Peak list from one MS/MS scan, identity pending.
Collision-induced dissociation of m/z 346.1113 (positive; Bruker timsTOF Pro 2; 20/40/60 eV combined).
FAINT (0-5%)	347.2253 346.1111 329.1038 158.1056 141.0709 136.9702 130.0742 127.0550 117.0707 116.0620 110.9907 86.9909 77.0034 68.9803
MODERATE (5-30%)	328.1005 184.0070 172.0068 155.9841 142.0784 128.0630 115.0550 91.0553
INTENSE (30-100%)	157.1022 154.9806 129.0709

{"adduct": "[M+H]+", "neutral_mass": "345.1035", "precursor_ion": "C18H20NO4S+", "fragments": "157.1022 C12H13+, 154.9806 C6H3O3S+, 129.0709 C10H9+, 115.0550 C9H7+, 91.0553 C7H7+", "diagnostic_ions": "91.0553 = benzyl/tropylium", "formula": "C18H19NO4S", "rdbe": "10", "groups": "carboxylic acid, amide, alcohol, benzene ring, thiophene", "smiles": "O=C(O)c1csc(C(=O)NCC2(CO)CCC2c2ccccc2)c1"}
